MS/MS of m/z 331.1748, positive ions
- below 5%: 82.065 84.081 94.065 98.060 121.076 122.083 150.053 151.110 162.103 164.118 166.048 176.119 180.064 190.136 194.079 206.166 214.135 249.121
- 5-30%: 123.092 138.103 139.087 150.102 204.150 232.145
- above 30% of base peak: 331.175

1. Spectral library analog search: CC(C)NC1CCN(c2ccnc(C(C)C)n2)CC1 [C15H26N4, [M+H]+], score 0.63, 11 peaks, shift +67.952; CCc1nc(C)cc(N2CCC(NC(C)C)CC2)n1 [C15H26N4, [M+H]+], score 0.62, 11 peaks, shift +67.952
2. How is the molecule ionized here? [M+H]+
3. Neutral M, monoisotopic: 330.1667
4. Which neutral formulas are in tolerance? C15H21F3N4O (+2.4 ppm), C12H23ClN8O (-2.5 ppm), C15H29F3S2 (+3.8 ppm), C11H28FN4O2PS (+6.2 ppm), C8H18F4N10 (+7.0 ppm); 41 CHNOPSFCl formulas within 10 ppm
5. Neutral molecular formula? C15H21F3N4O
6. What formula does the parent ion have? C15H22F3N4O+
7. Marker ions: 84.081 = tetrahydropyridinium (piperidine type)
8. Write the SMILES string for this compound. Cc1nc(C)c(C)c(N2CCCC(C(=O)NCC(F)(F)F)C2)n1
9. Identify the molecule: N-(2,2,2-trifluoroethyl)-1-(2,5,6-trimethylpyrimidin-4-yl)piperidine-3-carboxamide
10. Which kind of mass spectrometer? Bruker timsTOF Pro 2
11. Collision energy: 40 eV
12. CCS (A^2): 168.7
